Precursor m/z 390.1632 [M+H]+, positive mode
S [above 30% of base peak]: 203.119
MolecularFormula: C20H21F2N3O3
Which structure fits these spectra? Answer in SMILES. CC(Nc1cccc(N2CCCC2=O)c1)C(=O)Nc1ccccc1OC(F)F
MS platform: Bruker timsTOF Pro 2
Energy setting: 20 eV
CCS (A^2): 192.0
